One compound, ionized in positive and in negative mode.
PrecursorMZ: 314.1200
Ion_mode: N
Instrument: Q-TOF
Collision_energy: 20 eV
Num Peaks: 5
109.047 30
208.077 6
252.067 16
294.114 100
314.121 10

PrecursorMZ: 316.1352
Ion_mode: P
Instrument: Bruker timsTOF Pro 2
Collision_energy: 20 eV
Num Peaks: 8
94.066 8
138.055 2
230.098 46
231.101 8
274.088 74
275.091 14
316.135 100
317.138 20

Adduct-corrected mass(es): 315.1273 from 314.1200 as [M-H]-, 315.1279 from 316.1352 as [M+H]+.
- Give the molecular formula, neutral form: C18H18FNO3
- Which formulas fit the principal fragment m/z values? from the [M-H]- precursor, 294.114 C18H16NO3-; 252.067 C15H10NO3-; 208.077 C14H10NO-; 109.047 C7H6F-
- Which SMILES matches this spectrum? CC(C)OC(=O)c1ccc(NC(=O)Cc2ccccc2F)cc1
